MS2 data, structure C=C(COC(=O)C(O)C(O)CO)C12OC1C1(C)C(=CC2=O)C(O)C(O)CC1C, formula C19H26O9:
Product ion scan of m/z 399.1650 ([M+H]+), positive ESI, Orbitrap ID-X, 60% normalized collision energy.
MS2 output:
strong (>30%): 91.054 119.085
medium (5-30%): 43.018 71.049 95.049 99.044 105.070 117.070 128.062 129.070 131.085 142.078 143.085 145.065 145.101 147.080 156.093 158.073 172.088 173.096
